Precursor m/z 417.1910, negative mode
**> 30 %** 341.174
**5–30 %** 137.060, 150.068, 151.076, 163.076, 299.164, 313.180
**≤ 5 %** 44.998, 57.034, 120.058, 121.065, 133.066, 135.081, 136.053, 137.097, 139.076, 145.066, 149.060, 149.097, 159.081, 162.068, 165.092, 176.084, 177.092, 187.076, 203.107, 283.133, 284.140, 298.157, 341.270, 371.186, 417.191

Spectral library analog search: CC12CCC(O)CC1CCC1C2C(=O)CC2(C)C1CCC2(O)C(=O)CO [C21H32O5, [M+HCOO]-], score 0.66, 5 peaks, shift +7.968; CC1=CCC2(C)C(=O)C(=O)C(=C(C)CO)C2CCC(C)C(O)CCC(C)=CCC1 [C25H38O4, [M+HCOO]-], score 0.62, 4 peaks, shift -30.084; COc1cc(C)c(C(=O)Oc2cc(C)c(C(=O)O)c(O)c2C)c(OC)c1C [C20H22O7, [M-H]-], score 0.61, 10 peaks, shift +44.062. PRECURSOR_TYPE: [M+HCOO]-. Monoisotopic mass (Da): 372.1937. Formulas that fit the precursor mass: C22H28O5 (-2.4 ppm), C14H30ClFN4O4 (-3.1 ppm), C17H31F3O3S (-4.8 ppm), C18H24N6O3 (+4.9 ppm); 34 CHNOPSFCl formulas within 5 ppm. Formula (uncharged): C22H28O5. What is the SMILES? CC1CC2C3CCC4=CC(=O)C=CC4(C)C3C(=O)CC2(C)C1(O)C(=O)CO. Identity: meprednisone. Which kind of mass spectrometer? Orbitrap ID-X. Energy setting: NCE 15/20/60 merged.
